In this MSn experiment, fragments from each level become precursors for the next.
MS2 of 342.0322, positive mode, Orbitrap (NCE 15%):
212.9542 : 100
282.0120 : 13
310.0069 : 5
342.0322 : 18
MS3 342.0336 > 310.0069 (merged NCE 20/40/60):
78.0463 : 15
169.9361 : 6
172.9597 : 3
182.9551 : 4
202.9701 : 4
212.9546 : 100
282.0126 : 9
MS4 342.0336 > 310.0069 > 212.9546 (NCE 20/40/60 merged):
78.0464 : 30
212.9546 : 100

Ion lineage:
C14H17BrNO4+ -(CH4O)-> C13H13BrNO3+ -(C5H7NO)-> C8H6BrO2+
Ion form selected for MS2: [M+H]+
What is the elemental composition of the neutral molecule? C14H16BrNO4
What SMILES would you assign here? COC(=O)C1CCCN1C(=O)c1ccc(OC)c(Br)c1
Which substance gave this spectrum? methyl 1-(3-bromo-4-methoxybenzoyl)-2-pyrrolidinecarboxylate
